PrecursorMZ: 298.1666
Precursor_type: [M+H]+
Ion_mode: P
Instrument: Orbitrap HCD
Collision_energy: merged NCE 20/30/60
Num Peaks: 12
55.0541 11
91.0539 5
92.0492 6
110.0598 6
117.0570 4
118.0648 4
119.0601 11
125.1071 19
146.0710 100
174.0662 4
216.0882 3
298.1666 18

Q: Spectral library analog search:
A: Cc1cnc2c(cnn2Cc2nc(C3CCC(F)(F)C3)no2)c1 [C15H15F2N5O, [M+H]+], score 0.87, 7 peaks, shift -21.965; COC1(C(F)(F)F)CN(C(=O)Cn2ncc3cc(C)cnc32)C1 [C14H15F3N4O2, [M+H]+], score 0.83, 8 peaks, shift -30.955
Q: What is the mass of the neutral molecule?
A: 297.1590
Q: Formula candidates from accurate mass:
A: C13H28FNOS2 (-1.0 ppm), C16H19N5O (+1.2 ppm), C12H24FNO6 (+1.9 ppm), C16H27NS2 (+2.8 ppm), C14H24N3O2P (-4.3 ppm); 9 CHNOPSFCl formulas within 5 ppm
Q: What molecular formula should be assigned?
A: C16H19N5O
Q: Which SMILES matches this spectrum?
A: Cc1cnc2c(cnn2Cc2nc(C3CCCCC3)no2)c1
